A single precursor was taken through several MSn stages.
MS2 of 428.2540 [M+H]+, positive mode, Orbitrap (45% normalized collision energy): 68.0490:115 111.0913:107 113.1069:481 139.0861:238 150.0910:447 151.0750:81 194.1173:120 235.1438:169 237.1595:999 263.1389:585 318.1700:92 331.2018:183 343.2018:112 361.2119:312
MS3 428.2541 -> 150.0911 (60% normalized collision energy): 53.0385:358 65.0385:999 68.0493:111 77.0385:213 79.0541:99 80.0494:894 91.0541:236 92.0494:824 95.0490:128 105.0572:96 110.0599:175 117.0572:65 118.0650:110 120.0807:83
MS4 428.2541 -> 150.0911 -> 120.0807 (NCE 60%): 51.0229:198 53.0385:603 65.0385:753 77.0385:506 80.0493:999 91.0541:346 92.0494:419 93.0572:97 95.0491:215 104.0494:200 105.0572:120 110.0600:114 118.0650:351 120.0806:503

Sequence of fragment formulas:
C24H34N3O4+ -(C15H22N2O3)-> C9H12NO+ -(CH2O)-> C8H10N+
What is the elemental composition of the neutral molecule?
C24H33N3O4
Can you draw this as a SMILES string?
c1cccc(OC)c1OCCN1CCN(C(=O)CC2(n3cccc3)CCOCC2)CC1
What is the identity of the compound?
EiM08-39186
